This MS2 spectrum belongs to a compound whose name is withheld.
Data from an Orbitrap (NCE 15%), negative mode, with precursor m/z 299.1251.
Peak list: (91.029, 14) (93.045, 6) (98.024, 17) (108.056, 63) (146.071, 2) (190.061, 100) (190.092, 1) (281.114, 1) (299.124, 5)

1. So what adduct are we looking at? [M-H]-
2. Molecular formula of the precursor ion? C14H15N6O2-
3. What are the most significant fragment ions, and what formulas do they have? 108.056 C5H6N3-; 98.024 C4H4NO2-; 93.045 C5H5N2-; 91.029 C5H3N2-
4. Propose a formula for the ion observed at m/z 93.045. C5H5N2-
5. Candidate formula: C14H16N6O2
6. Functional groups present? amide
7. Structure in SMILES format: O=C(CCC(=O)NN=Cc1ccc[nH]1)NN=Cc1ccc[nH]1
